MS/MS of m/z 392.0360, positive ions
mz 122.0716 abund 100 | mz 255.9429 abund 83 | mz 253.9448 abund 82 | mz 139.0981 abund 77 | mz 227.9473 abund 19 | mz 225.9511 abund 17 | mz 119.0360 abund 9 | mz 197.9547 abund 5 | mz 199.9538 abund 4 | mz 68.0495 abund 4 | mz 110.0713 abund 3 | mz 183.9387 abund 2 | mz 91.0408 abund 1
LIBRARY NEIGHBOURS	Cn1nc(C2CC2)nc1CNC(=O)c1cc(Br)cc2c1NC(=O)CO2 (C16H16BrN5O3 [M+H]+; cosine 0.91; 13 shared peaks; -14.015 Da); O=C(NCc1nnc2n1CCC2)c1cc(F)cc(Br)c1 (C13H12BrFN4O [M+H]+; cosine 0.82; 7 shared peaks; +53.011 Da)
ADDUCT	[M+H]+
NEUTRAL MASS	391.0280
FORMULA	C15H14BrN5O3
SMILES	O=C1COc2cc(Br)cc(C(=O)NCc3nc(C4CC4)n[nH]3)c2N1
NAME	7-bromo-N-[(3-cyclopropyl-1H-1,2,4-triazol-5-yl)methyl]-3-oxo-3,4-dihydro-2H-1,4-benzoxazine-5-carboxamide
INSTRUMENT	Bruker timsTOF Pro 2
COLLISION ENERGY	40 eV
CCS	187.1
